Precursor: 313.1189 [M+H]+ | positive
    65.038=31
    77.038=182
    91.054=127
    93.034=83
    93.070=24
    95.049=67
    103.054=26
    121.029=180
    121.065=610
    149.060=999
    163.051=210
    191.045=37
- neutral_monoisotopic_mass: 312.1110
- What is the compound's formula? C17H16N2O4
- What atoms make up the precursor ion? C17H17N2O4+
- Write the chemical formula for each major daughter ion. 163.051 C8H7N2O2+; 149.060 C9H9O2+; 121.065 C8H9O+
- Canonical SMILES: C(=O)(Nc1ccc2c(c1)oc(=O)n2C)c1cccc(OCC)c1
- MS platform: Bruker timsTOF Pro 2
- CE: 40 eV
- CCS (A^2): 179.9
